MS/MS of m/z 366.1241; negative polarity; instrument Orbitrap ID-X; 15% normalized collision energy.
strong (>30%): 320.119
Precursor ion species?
[M+HCOO]-
What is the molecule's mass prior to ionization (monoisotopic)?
321.1259
Formulas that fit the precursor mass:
C14H19N5O2S (-0.2 ppm), C12H21FN3O4P (+1.6 ppm), C11H23ClF3N3S (+1.8 ppm), C9H22F2N3O5P (-1.9 ppm), C7H22ClFN7O2P (+4.3 ppm); 22 CHNOPSFCl formulas within 5 ppm
Formula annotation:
C14H19N5O2S
Which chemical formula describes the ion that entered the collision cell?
C15H20N5O4S-
Give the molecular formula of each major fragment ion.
320.119 C14H18N5O2S-
Structure, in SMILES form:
CS(=O)(=O)N1CCC(CNc2ncnc3cnccc23)CC1
